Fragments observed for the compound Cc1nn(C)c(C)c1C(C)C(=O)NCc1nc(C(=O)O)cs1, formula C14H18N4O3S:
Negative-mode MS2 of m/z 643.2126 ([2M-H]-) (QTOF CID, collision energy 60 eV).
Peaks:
113.018(100)[C4H5N2S-]  236.087(35)  243.126(17)  277.113(57)[C13H17N4OS-]
